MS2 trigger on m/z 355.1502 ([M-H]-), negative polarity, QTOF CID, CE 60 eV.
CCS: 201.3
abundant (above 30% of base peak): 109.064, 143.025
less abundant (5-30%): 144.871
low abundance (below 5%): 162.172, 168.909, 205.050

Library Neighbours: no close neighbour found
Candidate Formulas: C15H19F3N6O (+0.7 ppm), C18H18F2N6 (+3.9 ppm), C14H21FN6O4 (-9.4 ppm); 68 CHNOPSFCl formulas within 10 ppm
Formula: C15H19F3N6O
Smiles: C1(c2noc(C3(C(F)(F)F)CCN(Cc4n[nH]c(CC)n4)C3)n2)CC1
